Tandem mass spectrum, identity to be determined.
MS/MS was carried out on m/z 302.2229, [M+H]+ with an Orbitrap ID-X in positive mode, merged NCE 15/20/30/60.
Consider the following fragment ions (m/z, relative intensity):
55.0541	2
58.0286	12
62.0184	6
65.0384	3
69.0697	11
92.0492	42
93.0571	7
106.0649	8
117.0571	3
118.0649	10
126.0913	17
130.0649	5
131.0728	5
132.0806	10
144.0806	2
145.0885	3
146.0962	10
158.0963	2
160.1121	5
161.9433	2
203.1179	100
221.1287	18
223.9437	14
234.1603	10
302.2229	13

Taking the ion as [M+H]+, the neutral mass is 302.2229 - 1.0073 = 301.2156 Da.
Candidate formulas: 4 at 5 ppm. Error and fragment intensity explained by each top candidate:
C18H27N3O +0.7 ppm, 87%
C8H25F2N9O +2.0 ppm, 4%
C15H28FN3O2 -3.1 ppm, 17%
C16H32NO2P -4.8 ppm, 17%
Most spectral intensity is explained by C18H27N3O; it sits at +0.7 ppm with RDBE 7.
Can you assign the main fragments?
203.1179 C12H15N2O+, loss of C6H13N
126.0913 C7H12NO+, loss of C11H16N2
92.0492 C6H6N+, loss of C12H22N2O
69.0697 C5H9+, loss of C13H19N3O
58.0286 C2H4NO+, loss of C16H24N2
Bond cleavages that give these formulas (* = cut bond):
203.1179 *C(=O)N1CCC(Cc2cccnc2)CC1
126.0913 *C(=O)N(C)C1CCCC1
92.0492 *Cc1cccnc1
69.0697 *C1CCCC1
Correct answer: CN(C(=O)N1CCC(Cc2cccnc2)CC1)C1CCCC1 with formula C18H27N3O
